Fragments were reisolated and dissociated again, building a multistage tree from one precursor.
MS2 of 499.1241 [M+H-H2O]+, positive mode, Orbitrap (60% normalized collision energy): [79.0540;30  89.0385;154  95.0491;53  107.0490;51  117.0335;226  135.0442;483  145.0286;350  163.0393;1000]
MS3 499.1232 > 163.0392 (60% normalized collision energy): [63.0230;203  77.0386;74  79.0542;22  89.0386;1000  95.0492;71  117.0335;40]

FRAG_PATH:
C25H23O11+ -(C16H16O8)-> C9H7O3+
{"formula": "C25H24O12", "name": "Dicaffeoylquinic acid", "smiles": "O=C(C=Cc1ccc(O)c(O)c1)OC1CC(O)(C(=O)O)CC(OC(=O)C=Cc2ccc(O)c(O)c2)C1O", "reported_from": "Ipomoea batatas, Solidago canadensis, Pyrus communis and others"}
